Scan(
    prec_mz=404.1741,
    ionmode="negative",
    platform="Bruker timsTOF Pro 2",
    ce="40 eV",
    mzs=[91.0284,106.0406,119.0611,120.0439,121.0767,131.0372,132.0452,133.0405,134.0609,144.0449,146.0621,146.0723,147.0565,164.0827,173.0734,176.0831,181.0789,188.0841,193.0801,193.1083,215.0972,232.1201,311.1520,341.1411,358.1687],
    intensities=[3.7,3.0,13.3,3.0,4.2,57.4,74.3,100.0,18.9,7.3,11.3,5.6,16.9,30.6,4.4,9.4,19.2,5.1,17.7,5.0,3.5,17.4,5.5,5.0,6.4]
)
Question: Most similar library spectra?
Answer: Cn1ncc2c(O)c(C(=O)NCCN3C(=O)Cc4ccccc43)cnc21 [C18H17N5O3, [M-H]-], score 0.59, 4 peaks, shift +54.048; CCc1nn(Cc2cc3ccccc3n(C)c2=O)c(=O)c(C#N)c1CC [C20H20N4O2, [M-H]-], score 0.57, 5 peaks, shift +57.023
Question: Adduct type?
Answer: [M+HCOO]-
Question: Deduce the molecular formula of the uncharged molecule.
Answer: C18H22FN5O2
Question: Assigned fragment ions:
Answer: 181.0789 C9H10FN2O-, 164.0827 C8H10N3O-, 134.0609 C8H8NO-, 133.0405 C7H5N2O-, 132.0452 C8H6NO-
Question: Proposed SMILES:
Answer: Cn1cc(C2CN(CC(=O)NCc3ccccc3F)CC2C(N)=O)cn1
Question: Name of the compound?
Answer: (3R,4S)-1-({[(2-fluorophenyl)methyl]carbamoyl}methyl)-4-(1-methyl-1H-pyrazol-4-yl)pyrrolidine-3-carboxamide
